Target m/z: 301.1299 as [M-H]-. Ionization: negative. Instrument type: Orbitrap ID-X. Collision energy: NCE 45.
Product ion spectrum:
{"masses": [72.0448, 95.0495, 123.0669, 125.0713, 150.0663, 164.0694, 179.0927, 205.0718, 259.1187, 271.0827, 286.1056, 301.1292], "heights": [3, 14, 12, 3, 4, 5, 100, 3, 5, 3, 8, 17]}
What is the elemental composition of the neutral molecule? C15H18N4O3
Write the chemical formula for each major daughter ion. 286.1056 C14H14N4O3-; 259.1187 C13H15N4O2-; 179.0927 C8H11N4O-; 164.0694 C7H8N4O-; 150.0663 C7H8N3O-; 123.0669 C5H7N4-; 95.0495 C6H7O-; 72.0448 C3H6NO-
NEUTRAL_LOSSES: CH3 (a methyl radical) to 286.1056
Give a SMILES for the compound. c12c(NC(=O)c3cc(C)oc3C)nn(C)c1NC(=O)C(C)C2
